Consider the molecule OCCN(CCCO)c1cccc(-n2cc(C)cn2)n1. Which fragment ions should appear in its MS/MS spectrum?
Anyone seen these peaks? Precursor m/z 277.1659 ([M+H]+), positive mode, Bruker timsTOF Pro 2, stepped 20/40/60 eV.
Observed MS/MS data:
# mass;Relative intensity [%]
78.0348;3
93.0459;4
105.0455;3
119.0611;3
132.0696;3
158.0748;5
160.0881;4
187.0989;14
199.0988;6
201.1143;21
215.1301;8
219.1248;3
231.1250;8
259.1566;32
277.1668;100
Collision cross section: 163.4
